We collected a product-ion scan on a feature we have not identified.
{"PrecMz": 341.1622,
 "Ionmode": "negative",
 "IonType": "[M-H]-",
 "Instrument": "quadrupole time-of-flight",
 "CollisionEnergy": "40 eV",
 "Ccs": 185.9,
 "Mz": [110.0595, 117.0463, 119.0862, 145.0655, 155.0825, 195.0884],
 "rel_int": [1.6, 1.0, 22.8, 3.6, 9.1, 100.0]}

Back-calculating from [M-H]-, 341.1622 + 1.0073 yields a neutral mass of 342.1695 Da.
Formula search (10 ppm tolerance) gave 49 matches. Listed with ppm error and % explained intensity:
C18H22N4O3 +0.8 ppm, 100%
C11H22N10OS -1.2 ppm, 100%
C15H23FN4O4 -2.5 ppm, 100%
C13H23ClN8O +3.3 ppm, 100%
C12H23N8O2P +3.9 ppm, 100%
Tied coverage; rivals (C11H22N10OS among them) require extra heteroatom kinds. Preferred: C18H22N4O3, +0.8 ppm, RDBE 10.
Going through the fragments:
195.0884 C8H11N4O2-, loss of C10H10O
145.0655 C10H9O-, loss of C8H12N4O2
119.0862 C9H11-, loss of C9H10N4O3
The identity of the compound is Cc1ccc(C)c(CC(=O)N2CC3COCC3(c3nnc(N)o3)C2)c1, formula C18H22N4O3.
